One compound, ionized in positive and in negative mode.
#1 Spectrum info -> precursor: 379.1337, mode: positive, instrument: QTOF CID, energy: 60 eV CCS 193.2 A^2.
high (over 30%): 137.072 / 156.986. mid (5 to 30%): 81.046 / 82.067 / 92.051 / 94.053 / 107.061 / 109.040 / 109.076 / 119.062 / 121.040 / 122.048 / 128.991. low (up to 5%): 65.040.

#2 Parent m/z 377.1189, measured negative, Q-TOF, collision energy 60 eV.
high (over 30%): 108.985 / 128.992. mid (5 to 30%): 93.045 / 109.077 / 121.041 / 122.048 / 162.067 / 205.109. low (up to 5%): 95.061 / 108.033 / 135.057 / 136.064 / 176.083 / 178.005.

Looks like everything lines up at 378.1264 from 379.1337 as [M+H]+; 378.1262 from 377.1189 as [M-H]- neutral.
1. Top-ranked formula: C18H20ClFN4O2
2. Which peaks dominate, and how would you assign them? from the [M+H]+ precursor, 156.986 C7H3ClFO+; 128.991 C6H3ClF+; 121.040 C6H5N2O+; 109.076 C6H9N2+; 82.067 C5H8N+
3. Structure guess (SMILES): CC(C)c1[nH]ncc1C(=O)N1CCN(C(=O)c2ccc(Cl)cc2F)CC1
